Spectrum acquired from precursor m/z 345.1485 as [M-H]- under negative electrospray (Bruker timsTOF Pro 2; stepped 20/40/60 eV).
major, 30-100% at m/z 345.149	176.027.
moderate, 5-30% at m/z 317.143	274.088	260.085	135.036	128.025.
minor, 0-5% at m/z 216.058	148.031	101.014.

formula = C16H19FN6O2
smiles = CC(C)n1nnnc1-c1ccc(NC(=O)CN2CCCC2=O)cc1F
